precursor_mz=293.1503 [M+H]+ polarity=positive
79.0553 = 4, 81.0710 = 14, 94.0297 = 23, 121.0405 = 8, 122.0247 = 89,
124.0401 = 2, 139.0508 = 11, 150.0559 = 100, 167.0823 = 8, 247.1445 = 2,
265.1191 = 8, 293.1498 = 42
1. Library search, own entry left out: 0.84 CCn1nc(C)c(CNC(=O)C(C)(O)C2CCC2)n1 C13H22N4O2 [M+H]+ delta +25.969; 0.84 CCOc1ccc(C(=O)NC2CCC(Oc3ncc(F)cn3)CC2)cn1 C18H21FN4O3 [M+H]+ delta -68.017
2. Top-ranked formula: C15H20N2O4
3. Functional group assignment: carboxylic acid, amide, pyridine
4. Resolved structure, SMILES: CCOc1ncccc1C(=O)NC1CCC(C(=O)O)CC1
5. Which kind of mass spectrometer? Bruker timsTOF Pro 2
6. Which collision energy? 20/40/60 eV combined
7. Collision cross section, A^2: 173.4
